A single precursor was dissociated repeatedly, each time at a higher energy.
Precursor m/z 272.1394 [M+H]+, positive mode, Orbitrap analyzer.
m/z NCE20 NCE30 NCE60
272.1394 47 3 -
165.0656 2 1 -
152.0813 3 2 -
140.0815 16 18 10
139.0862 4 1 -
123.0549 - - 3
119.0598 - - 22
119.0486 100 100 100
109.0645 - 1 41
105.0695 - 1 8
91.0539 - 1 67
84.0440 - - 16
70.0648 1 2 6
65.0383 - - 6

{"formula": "C15H17N3O2", "smiles": "Cc1ccc(C(=O)N2CCC(c3cc(O)[nH]n3)C2)cc1", "name": "3-[1-(4-methylbenzoyl)pyrrolidin-3-yl]-1H-pyrazol-5-ol"}
